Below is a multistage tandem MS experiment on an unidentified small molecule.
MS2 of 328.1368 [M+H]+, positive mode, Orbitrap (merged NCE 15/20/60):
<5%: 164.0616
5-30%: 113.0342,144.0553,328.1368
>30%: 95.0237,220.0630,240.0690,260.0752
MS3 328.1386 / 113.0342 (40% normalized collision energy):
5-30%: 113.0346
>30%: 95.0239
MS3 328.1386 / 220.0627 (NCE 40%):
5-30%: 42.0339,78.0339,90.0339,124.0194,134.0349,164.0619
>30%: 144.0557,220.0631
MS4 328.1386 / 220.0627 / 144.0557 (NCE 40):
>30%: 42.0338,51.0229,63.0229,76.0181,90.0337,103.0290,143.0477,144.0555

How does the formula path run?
C14H17F3N5O+, minus C5H10F2 gives C9H7FN5O+, minus CHFN2O gives C8H6N3+
Question: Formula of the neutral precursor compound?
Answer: C14H16F3N5O
Question: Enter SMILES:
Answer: Cn1cc(NC(=O)c2ccnn2C2CCCC2)c(C(F)(F)F)n1
